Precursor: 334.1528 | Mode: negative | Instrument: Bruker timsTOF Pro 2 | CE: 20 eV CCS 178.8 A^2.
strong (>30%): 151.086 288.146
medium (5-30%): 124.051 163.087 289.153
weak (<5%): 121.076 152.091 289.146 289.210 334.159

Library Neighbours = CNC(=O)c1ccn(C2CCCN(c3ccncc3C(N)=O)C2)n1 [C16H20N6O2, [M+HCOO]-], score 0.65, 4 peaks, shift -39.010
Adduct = [M+HCOO]-
Neutral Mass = 289.1539
Formula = C14H19N5O2
Fragments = 288.146 C14H18N5O2-; 163.087 C9H11N2O-; 151.086 C8H11N2O-; 124.051 C5H6N3O-
Neutral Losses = CH2O2 (formic acid from the adduct) to 288.146
Smiles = c1n[nH]cc1C1OCCCC1CNC(=O)c1ccnn1C
